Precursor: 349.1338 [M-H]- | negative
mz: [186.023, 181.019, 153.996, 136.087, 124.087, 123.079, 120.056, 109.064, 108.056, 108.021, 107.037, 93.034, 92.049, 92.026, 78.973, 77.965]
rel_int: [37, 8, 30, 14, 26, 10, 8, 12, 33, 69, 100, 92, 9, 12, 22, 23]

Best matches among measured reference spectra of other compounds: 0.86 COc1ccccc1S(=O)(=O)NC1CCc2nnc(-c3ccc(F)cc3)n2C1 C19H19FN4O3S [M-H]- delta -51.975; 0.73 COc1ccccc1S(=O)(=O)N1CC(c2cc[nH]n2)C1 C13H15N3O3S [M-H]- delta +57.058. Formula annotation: C16H22N4O3S. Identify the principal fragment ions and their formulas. 186.023 C7H8NO3S-; 153.996 C6H4NO2S-; 136.087 C7H10N3-; 124.087 C6H10N3-; 108.056 C5H6N3-; 93.034 C6H5O-; 78.973 HNO2S-; 77.965 NO2S-. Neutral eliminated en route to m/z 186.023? C9H13N3. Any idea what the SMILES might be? COc1ccccc1S(=O)(=O)NC1CCc2nnc(C(C)C)n2C1. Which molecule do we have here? 2-methoxy-N-[3-(propan-2-yl)-5H,6H,7H,8H-[1,2,4]triazolo[4,3-a]pyridin-6-yl]benzene-1-sulfonamide. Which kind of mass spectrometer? Bruker timsTOF Pro 2. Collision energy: 60 eV. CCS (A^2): 182.7.
